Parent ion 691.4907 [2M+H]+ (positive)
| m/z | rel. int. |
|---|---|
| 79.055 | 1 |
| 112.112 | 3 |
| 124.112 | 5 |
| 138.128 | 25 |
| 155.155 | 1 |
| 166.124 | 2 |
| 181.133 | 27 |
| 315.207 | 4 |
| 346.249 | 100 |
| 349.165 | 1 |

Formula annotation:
C20H31N3O2
Canonical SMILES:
COc1ccc(CCCNC(=O)NC2CC3CCCC(C2)N3C)cc1
Substance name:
3-[3-(4-methoxyphenyl)propyl]-1-{9-methyl-9-azabicyclo[3.3.1]nonan-3-yl}urea
Which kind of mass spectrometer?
Bruker timsTOF Pro 2
Which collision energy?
60 eV
CCS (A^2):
265.9
